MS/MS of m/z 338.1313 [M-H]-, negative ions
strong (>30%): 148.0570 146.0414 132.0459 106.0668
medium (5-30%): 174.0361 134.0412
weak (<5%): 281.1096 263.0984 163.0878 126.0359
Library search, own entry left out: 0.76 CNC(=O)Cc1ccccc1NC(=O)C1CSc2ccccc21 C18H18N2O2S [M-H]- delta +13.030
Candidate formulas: C19H18FN3O2 (+0.8 ppm), C11H22FN5O4S (+2.7 ppm), C11H22F5N3OS (-5.3 ppm), C13H23ClFN3O4 (+7.3 ppm); 49 CHNOPSFCl formulas within 10 ppm
Write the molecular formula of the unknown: C19H18FN3O2
Give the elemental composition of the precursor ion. C19H17FN3O2-
Main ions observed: 281.1096 C17H14FN2O-; 174.0361 C10H5FNO-; 148.0570 C9H7FN-; 146.0414 C9H5FN-; 134.0412 C8H5FN-; 132.0459 C8H6NO-
Assigned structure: CNC(=O)Cc1ccccc1NC(=O)Cc1c[nH]c2cc(F)ccc12
What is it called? 2-{2-[2-(6-fluoro-1H-indol-3-yl)acetamido]phenyl}-N-methylacetamide
MS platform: Bruker timsTOF Pro 2
CE: 40 eV
CCS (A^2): 174.9
